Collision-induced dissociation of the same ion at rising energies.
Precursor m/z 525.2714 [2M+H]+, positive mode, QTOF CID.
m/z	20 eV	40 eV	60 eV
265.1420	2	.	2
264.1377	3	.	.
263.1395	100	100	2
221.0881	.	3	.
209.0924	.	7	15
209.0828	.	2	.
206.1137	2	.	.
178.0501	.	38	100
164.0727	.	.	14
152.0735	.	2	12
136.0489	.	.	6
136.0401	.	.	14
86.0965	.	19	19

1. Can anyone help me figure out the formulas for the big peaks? 263.1395 C14H19N2O3+; 164.0727 C9H10NO2+; 152.0735 C8H10NO2+; 136.0401 C7H6NO2+; 86.0965 C5H12N+
2. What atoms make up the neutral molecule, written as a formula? C14H18N2O3
3. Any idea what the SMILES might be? CC(=O)Nc1ccc(O)c(C(=O)N(C)CC2CC2)c1
